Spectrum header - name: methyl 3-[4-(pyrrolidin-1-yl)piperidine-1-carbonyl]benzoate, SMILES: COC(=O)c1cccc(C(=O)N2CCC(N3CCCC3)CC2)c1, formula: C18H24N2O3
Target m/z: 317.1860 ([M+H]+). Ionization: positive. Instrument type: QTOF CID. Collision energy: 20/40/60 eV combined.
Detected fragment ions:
75.023 7 C6H3+
77.039 6 C6H5+
103.018 12 C7H3O+
120.021 9 C7H4O2+
135.045 40 C8H7O2+
163.040 100 C9H7O3+
246.113 9 C14H16NO3+
317.187 72 C18H25N2O3+
